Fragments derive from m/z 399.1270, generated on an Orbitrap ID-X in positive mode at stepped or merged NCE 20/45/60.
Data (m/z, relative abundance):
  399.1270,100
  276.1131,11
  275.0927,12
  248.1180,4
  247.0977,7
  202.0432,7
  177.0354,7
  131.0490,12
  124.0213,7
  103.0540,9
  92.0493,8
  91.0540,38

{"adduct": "[M+H]+", "precursor_ion": "C23H19N4OS+", "fragments": "276.1131 C17H14N3O+, 131.0490 C9H7O+, 103.0540 C8H7+, 92.0493 C6H6N+, 91.0540 C7H7+", "formula": "C23H18N4OS", "smiles": "O=C1C(Cc2ccccc2)N=C2c3ccccc3N=C(SCc3ccncc3)N12"}
